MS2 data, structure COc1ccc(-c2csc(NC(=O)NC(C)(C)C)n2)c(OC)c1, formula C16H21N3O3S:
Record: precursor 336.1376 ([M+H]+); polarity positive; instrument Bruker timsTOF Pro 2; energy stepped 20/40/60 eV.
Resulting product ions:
{"peakList": [[134.060, 134], [163.063, 93], [180.025, 172], [195.046, 119], [222.046, 310], [237.070, 1000], [263.049, 88], [336.138, 119]]}
